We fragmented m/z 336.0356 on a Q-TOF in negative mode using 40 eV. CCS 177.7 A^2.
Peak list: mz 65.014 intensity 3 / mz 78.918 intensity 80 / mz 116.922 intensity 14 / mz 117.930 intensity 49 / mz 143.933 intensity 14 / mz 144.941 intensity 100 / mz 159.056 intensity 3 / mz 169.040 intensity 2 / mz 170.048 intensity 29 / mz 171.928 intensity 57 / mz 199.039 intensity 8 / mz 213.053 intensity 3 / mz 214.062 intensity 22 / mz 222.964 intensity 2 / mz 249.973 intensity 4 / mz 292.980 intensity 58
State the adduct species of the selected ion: [M-H]-
Monoisotopic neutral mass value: 337.0426
Write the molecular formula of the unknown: C14H16BrN3O2
What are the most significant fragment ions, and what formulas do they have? 292.980 C11H8BrN3O2-, 144.941 C3H2BrN2-, 78.918 Br-
Loss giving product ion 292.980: C3H7
Total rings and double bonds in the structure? 8
What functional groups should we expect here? amide; benzene ring; pyrazole; aryl bromide
SMILES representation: c1(Br)cn[nH]c1C(=O)Nc1ccc(OC(C)C)cc1C
